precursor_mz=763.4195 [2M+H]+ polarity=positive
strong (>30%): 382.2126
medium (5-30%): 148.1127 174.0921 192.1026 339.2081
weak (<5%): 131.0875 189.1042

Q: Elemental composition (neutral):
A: C22H27N3O3
Q: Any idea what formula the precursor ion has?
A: C44H55N6O6+
Q: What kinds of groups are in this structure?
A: amide, urea, benzene ring, pyrrolidine
Q: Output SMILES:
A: CCNC(=O)COc1cccc(CNC(=O)N2CCC(c3ccccc3)C2)c1
Q: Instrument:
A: Bruker timsTOF Pro 2
Q: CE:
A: 40 eV
Q: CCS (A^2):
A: 270.6
